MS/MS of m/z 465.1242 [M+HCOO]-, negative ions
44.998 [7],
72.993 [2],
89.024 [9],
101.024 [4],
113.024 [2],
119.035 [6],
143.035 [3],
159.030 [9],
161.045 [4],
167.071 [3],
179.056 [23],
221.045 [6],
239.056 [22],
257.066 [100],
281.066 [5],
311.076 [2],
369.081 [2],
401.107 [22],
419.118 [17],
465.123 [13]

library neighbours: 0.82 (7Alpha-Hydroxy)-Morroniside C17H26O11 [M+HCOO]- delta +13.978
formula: C17H24O12
fragments: 401.107 C17H21O11-, 257.066 C11H13O7-, 179.056 C6H11O6-
rdbe: 6
np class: Terpenoids / Monoterpenoids
name: Sesamoside
smiles: COC(=O)C1=COC(OC2OC(CO)C(O)C(O)C2O)C2C3(C)OC3C(O)C12O
instrument: Orbitrap ID-X
collision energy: 15% (normalized)
